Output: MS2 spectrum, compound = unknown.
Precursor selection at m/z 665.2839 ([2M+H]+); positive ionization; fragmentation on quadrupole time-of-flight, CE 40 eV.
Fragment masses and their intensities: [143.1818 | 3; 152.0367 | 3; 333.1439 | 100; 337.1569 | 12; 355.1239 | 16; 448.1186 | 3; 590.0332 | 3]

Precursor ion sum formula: C34H41N4O10+. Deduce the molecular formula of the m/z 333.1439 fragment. C17H21N2O5+. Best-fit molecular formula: C17H20N2O5. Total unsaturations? 9. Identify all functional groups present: carboxylic acid; amide; lactam; benzene ring; piperidine. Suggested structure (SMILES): CC1Oc2c(cccc2C(=O)N2CC(C(=O)O)CCC2C)NC1=O. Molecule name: 6-methyl-1-(2-methyl-3-oxo-3,4-dihydro-2H-1,4-benzoxazine-8-carbonyl)piperidine-3-carboxylic acid.
